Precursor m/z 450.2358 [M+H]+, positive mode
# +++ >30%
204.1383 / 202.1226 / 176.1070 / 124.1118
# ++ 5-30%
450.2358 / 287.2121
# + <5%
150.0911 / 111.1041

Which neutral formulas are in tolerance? C23H41Cl2NOS (-0.2 ppm), C24H30F3N3O2 (-1.1 ppm), C16H37F2N5O3S2 (-4.6 ppm); 66 CHNOPSFCl formulas within 5 ppm
State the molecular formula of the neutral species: C24H30F3N3O2
Inferred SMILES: FC(F)(F)c1ccc(OC2CCN(C3CCN(CCOc4ccccc4)CC3)CC2)nc1
Which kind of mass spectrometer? Orbitrap ID-X
Which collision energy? 30% (normalized)
